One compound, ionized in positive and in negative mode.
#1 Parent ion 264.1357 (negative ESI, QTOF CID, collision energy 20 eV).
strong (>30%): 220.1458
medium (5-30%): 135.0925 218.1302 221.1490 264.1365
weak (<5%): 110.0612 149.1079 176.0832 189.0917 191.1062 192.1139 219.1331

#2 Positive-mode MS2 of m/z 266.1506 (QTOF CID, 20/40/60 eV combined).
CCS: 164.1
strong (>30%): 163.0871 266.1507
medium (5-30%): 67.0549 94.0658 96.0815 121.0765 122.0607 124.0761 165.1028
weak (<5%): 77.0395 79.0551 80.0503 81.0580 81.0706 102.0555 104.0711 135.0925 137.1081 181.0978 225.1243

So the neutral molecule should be 265.1430 from 264.1357 as [M-H]-; 265.1433 from 266.1506 as [M+H]+.
Q: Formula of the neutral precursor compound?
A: C13H19N3O3
Q: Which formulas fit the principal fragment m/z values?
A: from the [M+H]+ precursor, 165.1028 C9H13N2O+; 163.0871 C9H11N2O+; 121.0765 C7H9N2+; 80.0503 C5H6N+
Q: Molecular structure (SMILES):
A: CCN(CC(=O)O)C(=O)c1cnc(C)nc1C(C)C
